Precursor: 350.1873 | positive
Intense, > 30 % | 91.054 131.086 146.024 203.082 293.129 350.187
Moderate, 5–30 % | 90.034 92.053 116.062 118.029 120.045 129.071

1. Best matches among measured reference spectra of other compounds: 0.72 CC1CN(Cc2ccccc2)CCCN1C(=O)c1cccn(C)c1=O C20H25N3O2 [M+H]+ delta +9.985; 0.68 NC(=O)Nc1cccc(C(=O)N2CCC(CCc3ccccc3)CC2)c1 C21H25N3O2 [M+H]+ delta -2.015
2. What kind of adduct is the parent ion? [M+H]+
3. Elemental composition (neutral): C21H23N3O2
4. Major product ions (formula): 293.129 C18H17N2O2+; 203.082 C11H11N2O2+; 146.024 C8H4NO2+
5. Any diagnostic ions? 91.054 = benzyl/tropylium
6. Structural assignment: O=C(Nc1cccc(C(=O)N2CC(Cc3ccccc3)C2)c1)NC1CC1
7. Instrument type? Bruker timsTOF Pro 2
8. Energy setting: stepped 20/40/60 eV
9. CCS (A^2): 188.8
